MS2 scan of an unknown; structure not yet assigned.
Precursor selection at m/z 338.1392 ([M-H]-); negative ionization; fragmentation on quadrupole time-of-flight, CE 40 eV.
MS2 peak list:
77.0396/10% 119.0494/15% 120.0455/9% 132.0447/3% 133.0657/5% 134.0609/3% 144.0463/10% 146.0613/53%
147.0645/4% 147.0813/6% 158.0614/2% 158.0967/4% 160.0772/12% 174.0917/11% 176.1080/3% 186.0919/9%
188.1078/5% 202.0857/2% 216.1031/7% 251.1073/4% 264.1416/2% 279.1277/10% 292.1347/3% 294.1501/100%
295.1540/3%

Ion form [M-H]-; neutral M computed as 338.1392 + 1.0073 = 339.1465.
Mass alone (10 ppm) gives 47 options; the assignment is C20H21NO4, error -1.7 ppm, RDBE 11.
Assign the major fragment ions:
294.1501 C19H20NO2-, loss of carbon dioxide (CO2)
279.1277 C18H17NO2-, loss of C2H3O2
174.0917 C11H12NO-, loss of C9H8O3
160.0772 C10H10NO-, loss of C10H10O3
146.0613 C9H8NO-, loss of C11H12O3
144.0463 C9H6NO-, loss of C11H14O3
119.0494 C8H7O-, loss of C12H13NO3
Verdict: COc1cccc(C2CCN(C(=O)c3ccc(C(=O)O)cc3)CC2)c1 (formula C20H21NO4).
Be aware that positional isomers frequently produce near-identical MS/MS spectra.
